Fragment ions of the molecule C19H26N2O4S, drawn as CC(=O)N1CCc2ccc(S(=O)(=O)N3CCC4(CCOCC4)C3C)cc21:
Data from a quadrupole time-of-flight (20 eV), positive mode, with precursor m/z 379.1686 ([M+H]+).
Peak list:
low [≤ 5 %]: 243.0601 [C13H11N2OS+]
mid [5–30 %]: 93.0703 [C7H9+]; 95.0862 [C7H11+]; 109.1020 [C8H13+]; 121.1020 [C9H13+]; 139.1128 [C9H15O+]; 160.0768 [C10H10NO+]; 224.0378 [C10H10NO3S+]; 255.0615 [C14H11N2OS+]; 349.1596 [C18H25N2O3S+]; 361.1569 [C19H25N2O3S+]
high [> 30 %]: 241.0645; 253.0647; 379.1690 [C19H27N2O4S+]
